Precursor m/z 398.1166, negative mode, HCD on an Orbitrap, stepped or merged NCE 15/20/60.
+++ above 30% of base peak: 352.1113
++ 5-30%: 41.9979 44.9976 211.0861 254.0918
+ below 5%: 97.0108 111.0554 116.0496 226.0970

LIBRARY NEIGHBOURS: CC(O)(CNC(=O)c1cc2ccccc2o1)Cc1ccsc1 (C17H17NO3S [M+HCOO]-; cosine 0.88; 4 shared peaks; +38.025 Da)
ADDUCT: [M+HCOO]-
FORMULA: C19H19N3O2S
FRAGMENTS: 352.1113 C19H18N3O2S-; 41.9979 CNO-
DIAGNOSTIC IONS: 41.9979 = cyanate
SMILES: O=C(Cc1ccsc1)NC1CCN(C(=O)c2ccc3cc[nH]c3c2)C1
